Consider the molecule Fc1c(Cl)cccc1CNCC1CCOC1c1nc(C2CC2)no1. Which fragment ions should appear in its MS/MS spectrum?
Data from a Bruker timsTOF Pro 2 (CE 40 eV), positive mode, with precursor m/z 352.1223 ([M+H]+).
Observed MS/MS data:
peak_mz | Height
----- | -----
172.0333 | 0.08
143.0064 | 1.00
97.0289 | 0.08
95.0610 | 0.03
Ion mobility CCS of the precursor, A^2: 179.0
